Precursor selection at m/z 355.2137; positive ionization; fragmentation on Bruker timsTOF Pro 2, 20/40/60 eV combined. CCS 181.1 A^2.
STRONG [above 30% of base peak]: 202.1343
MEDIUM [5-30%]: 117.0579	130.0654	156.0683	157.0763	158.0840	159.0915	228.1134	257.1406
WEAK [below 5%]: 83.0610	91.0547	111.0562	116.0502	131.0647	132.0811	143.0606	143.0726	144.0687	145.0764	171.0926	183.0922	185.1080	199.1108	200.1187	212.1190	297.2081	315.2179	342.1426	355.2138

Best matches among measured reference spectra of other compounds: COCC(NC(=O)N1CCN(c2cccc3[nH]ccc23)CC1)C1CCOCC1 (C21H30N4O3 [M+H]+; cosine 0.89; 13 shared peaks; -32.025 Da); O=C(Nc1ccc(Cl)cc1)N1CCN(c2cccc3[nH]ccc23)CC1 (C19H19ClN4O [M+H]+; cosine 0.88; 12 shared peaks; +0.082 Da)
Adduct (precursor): [M+H]+
Formula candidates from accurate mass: C20H26N4O2 (+2.4 ppm), C16H31FO7 (+2.9 ppm), C12H30N6O4S (+4.2 ppm), C15H26F4N4O (+6.1 ppm), C17H36ClO3P (-7.4 ppm); 38 CHNOPSFCl formulas within 10 ppm
Which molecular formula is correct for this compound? C20H26N4O2
Structure, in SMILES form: C=CC1OCCC1CNC(=O)N1CCN(c2cccc3[nH]ccc23)CC1
